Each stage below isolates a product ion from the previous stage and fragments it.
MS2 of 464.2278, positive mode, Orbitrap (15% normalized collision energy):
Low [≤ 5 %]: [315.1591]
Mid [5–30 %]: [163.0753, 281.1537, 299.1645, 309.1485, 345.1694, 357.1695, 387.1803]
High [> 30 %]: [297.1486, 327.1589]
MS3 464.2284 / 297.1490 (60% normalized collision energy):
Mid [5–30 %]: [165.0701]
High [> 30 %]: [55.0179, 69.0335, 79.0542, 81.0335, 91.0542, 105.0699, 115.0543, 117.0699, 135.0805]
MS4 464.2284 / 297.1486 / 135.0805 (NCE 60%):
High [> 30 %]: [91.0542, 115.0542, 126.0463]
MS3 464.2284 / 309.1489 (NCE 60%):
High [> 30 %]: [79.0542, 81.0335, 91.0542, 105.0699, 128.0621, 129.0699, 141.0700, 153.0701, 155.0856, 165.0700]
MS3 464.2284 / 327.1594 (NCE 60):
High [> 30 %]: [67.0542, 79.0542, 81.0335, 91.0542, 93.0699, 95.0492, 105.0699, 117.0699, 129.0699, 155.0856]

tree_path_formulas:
C24H34NO8+, minus C5H13NO5 gives C19H21O3+, minus C10H10O2 gives C9H11O+
C24H34NO8+, minus C4H13NO5 gives C20H21O3+
C24H34NO8+, minus C4H11NO4 gives C20H23O4+
ADDUCT: [M+NH4]+
FORMULA: C24H30O8
NP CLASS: Terpenoids > Diterpenoids > Colensane and Clerodane diterpenoids
SMILES: CC(=O)OCC12C(=O)CC(C)C3(CC(c4ccoc4)OC3OC(C)=O)C1CCCC21CO1
NAME: Gnaphalidin
REPORTED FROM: Teucrium gnaphalodes
